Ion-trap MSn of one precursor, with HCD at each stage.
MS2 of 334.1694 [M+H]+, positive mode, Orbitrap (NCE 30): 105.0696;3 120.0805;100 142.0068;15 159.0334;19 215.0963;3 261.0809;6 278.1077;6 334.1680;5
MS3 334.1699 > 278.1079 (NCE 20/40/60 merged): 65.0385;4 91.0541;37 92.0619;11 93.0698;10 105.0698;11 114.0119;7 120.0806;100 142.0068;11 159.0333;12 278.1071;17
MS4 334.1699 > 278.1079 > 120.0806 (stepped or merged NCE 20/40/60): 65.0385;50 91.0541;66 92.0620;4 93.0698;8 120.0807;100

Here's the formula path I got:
C16H24N5OS+ -(C4H8)-> C12H16N5OS+ -(C4H6N4OS)-> C8H10N+
1. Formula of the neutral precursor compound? C16H23N5OS
2. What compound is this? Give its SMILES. Cc1ccc(CNn2cnnc2SCC(=O)NC(C)(C)C)cc1
